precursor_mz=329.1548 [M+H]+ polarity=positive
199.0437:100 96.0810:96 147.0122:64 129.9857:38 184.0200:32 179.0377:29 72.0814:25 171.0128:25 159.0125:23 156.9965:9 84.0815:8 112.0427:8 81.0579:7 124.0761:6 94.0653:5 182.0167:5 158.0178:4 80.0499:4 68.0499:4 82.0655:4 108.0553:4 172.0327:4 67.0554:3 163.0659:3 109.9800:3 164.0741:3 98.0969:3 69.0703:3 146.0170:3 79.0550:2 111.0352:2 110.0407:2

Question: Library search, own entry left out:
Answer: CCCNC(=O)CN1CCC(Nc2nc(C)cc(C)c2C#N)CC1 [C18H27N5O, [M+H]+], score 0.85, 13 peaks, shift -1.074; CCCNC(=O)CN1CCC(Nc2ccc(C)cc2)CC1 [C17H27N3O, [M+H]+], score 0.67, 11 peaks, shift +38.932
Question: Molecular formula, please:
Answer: C15H22ClFN4O
Question: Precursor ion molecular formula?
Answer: C15H23ClFN4O+
Question: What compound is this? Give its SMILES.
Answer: CCCNC(=O)CN1CCC(Nc2ncc(Cl)cc2F)CC1
Question: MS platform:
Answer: Bruker timsTOF Pro 2
Question: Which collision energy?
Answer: 60 eV
